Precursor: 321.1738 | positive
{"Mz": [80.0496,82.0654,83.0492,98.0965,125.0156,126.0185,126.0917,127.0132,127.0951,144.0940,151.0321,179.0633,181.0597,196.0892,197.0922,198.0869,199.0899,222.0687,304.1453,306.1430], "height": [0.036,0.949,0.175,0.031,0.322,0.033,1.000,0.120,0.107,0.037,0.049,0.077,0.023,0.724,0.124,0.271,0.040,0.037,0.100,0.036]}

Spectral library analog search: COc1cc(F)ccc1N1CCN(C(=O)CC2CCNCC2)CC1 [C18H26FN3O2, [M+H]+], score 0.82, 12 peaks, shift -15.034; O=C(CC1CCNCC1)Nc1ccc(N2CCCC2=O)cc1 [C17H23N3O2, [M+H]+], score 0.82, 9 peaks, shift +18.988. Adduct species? [M+H]+. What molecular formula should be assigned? C18H25ClN2O. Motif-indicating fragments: 125.0156 = chlorobenzyl. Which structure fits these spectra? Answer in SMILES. O=C(CC1CCNCC1)N1CCCC1Cc1ccccc1Cl. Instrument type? Bruker timsTOF Pro 2. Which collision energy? 40 eV. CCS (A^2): 171.6.
